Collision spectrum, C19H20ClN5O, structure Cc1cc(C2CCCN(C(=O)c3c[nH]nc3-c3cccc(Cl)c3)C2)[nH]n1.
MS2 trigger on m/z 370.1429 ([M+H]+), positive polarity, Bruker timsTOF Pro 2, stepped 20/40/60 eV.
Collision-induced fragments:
dominant (over 30%): m/z 166.1349 [C9H16N3+] 370.1432 [C19H21ClN5O+] 205.0173 [C10H6ClN2O+]
intermediate (5 to 30%): m/z 178.0062 192.1140 [C10H14N3O+] 97.0771 [C5H9N2+] 137.1081 [C8H13N2+] 149.1082 [C9H13N2+]
